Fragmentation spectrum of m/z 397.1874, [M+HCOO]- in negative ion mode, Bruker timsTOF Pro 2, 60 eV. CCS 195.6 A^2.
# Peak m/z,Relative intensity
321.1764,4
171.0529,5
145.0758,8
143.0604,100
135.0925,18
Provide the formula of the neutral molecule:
C20H24N4O2
What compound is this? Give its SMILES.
CCn1cc(C2OCCC2CNc2nc3ccccc3cc2CO)cn1
